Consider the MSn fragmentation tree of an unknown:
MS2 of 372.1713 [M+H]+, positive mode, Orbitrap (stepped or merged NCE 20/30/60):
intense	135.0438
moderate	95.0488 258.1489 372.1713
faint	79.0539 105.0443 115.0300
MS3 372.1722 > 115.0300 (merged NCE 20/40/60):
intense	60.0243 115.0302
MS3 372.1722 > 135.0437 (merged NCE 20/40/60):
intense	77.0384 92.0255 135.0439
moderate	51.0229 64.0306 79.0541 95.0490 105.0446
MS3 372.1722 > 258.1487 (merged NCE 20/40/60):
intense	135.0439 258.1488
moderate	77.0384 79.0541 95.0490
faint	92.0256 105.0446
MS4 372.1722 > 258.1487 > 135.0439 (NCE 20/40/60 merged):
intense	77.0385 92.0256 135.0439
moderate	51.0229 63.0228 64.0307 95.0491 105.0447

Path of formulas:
C20H23FN3O3+ -(C16H19NO2)-> C4H4FN2O+
C20H23FN3O3+ -(C12H16FN3O)-> C8H7O2+
C20H23FN3O3+ -(C4H3FN2O)-> C16H20NO2+ -(C8H13N)-> C8H7O2+
FORMULA	C20H22FN3O3
SMILES	COc1ccccc1C(=O)N1CC2CCCC2(COc2ncc(F)cn2)C1
